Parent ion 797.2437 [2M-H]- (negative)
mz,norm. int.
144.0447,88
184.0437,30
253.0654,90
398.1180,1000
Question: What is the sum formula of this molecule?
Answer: C20H21N3O4S
Question: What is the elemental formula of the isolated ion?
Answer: C40H41N6O8S2-
Question: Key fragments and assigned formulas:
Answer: 398.1180 C20H20N3O4S-; 253.0654 C11H13N2O3S-
Question: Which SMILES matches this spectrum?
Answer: CC(NC(=O)c1cc(O)nc2ccccc12)c1ccc(S(=O)(=O)N(C)C)cc1
Question: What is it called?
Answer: N-{1-[4-(dimethylsulfamoyl)phenyl]ethyl}-2-hydroxyquinoline-4-carboxamide
Question: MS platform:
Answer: Bruker timsTOF Pro 2
Question: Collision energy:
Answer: 20/40/60 eV combined
Question: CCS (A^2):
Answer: 271.4
